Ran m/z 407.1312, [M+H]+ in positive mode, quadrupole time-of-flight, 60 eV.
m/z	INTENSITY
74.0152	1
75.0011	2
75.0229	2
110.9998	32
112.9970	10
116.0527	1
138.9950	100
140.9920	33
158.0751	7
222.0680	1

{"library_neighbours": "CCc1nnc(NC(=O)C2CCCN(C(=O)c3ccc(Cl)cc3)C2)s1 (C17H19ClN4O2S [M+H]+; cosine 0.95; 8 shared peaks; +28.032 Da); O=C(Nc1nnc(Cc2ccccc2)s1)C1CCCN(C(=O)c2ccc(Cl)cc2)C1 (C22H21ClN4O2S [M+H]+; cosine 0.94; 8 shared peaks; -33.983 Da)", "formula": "C19H23ClN4O2S", "precursor_ion": "C19H24ClN4O2S+", "fragments": "158.0751 C6H12N3S+, 138.9950 C7H4ClO+, 110.9998 C6H4Cl+", "smiles": "CC(C)Cc1nnc(NC(=O)C2CCCN(C(=O)c3ccc(Cl)cc3)C2)s1", "name": "1-(4-chlorobenzoyl)-N-[5-(2-methylpropyl)-1,3,4-thiadiazol-2-yl]piperidine-3-carboxamide"}
